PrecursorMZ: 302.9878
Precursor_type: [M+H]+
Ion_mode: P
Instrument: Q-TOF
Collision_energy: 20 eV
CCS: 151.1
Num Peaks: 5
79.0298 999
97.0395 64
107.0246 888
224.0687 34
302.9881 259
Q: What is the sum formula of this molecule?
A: C12H7BrN4O
Q: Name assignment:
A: 2-[3-(2-bromophenyl)-1,2,4-oxadiazol-5-yl]pyrazine
Q: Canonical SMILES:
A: Brc1ccccc1-c1noc(-c2cnccn2)n1
